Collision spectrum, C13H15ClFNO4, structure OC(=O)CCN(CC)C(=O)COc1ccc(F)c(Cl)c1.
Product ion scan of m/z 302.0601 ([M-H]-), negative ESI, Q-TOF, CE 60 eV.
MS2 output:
89.004:25.5
109.010:32.2
116.051:5.8
144.986:100.0
Collision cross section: 167.7
